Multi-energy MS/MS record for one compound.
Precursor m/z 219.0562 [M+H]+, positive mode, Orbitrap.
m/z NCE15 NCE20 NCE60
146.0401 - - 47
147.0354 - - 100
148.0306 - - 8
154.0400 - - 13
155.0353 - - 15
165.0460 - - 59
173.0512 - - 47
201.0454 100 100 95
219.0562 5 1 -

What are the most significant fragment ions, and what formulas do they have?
201.0454 C11H6FN2O+; 173.0512 C10H6FN2+
Chemical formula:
C11H7FN2O2
What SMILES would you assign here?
O=C(O)c1c(F)cccc1-c1ncccn1
